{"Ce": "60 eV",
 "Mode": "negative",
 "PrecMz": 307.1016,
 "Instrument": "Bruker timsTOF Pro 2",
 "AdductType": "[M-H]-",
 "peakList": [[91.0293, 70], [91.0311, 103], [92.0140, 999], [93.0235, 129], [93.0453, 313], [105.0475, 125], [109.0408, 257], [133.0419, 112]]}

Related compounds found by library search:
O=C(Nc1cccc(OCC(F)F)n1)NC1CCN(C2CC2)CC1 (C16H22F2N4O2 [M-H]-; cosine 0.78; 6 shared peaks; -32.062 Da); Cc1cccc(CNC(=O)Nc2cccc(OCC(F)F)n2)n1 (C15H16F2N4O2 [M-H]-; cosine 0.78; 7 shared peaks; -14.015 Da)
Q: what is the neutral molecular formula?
C14H14F2N4O2
Precursor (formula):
C14H13F2N4O2-
Assign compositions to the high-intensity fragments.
109.0408 C5H5N2O-; 93.0453 C5H5N2-; 92.0140 C5H2NO-
Best-matching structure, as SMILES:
O=C(NCc1ccncc1)Nc1cccc(OCC(F)F)n1
